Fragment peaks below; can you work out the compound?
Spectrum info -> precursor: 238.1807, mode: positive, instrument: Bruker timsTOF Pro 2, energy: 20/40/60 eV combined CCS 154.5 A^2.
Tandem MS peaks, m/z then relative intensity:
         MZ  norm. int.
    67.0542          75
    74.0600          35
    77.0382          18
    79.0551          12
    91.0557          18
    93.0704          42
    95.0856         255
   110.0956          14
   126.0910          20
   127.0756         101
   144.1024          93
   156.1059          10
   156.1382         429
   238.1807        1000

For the [M+H-H2O]+ case the neutral comes to 238.1807 + 17.0033 = 255.1840 Da.
Entry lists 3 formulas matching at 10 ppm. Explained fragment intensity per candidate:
C14H25NO3 +2.1 ppm, 95%
C7H22FN7O2 +8.2 ppm, 6%
Record: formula C14H25NO3; mass accuracy +2.1 ppm; RDBE 3; chosen by fragment support.
The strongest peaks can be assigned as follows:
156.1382 C9H18NO+, loss of C5H6O
144.1024 C7H14NO2+, loss of C7H10
127.0756 C7H11O2+, loss of C7H13N
95.0856 C7H11+, loss of C7H13NO2
67.0542 C5H7+, loss of C9H17NO2
Cleaved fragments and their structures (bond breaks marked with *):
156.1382 *N1CCOC2(CCCCC2)C1
95.0856 *CC1(*)CCCCC1
67.0542 *CCCCC*
On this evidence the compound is 3-hydroxy-1-{1-oxa-4-azaspiro[5.5]undecan-4-yl}pentan-1-one (C14H25NO3), SMILES CCC(O)CC(=O)N1CCOC2(CCCCC2)C1.
